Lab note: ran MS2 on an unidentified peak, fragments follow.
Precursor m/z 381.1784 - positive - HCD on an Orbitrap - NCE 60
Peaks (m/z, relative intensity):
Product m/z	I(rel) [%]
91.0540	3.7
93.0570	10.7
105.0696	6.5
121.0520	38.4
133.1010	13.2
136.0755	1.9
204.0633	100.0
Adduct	[M+H]+
Neutral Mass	380.1712
Precursor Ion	C20H24F3N2O2+
Fragments	204.0633 C9H9F3NO+, 133.1010 C10H13+, 121.0520 C7H7NO+
Diagnostic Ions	91.0540 = benzyl/tropylium
Formula	C20H23F3N2O2
Rdbe	9
Groups	amide; benzene ring; pyridine; trifluoromethyl
Smiles	CC(C)c1ccc(CC(=O)NC(C)c2ccc(OCC(F)(F)F)cn2)cc1
